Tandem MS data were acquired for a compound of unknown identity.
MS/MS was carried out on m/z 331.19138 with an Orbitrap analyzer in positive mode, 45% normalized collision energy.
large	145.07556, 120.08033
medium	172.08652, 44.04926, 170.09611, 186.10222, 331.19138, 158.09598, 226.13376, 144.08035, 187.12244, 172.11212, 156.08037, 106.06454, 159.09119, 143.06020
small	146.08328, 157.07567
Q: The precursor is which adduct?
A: [M+H]+
Q: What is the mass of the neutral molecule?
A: 330.1844
Q: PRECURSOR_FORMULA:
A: C21H23N4+
Q: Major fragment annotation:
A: 172.08652 C10H10N3+; 170.09611 C12H12N+; 145.07556 C9H9N2+; 120.08033 C8H10N+; 44.04926 C2H6N+
Q: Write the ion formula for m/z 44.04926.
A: C2H6N+
Q: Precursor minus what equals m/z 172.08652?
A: C11H13N
Q: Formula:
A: C21H22N4
Q: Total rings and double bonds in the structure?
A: 13
Q: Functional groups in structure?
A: aniline nitrogen; benzene ring; pyrrolidine
Q: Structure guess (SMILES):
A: c1cccc2nc(C)c(N3CC4CN(c5ccccc5)CC4C3)nc12
